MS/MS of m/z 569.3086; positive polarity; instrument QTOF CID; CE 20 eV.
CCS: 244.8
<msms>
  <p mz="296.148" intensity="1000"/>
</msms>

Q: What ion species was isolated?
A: [2M+Na]+
Q: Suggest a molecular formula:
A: C14H19N5O
Q: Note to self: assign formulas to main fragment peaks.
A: 296.148 C14H19N5NaO+
Q: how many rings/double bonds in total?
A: 8
